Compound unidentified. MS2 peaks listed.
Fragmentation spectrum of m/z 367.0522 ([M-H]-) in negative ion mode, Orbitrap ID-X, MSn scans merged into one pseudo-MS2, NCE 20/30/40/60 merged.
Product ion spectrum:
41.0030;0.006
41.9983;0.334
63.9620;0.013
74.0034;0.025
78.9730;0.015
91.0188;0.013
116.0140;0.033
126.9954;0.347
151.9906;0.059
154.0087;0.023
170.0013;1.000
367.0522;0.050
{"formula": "C16H17ClN2O4S", "smiles": "C(=O)(NCCc1ccc(S(N)(=O)=O)cc1)c1cc(Cl)ccc1OC"}
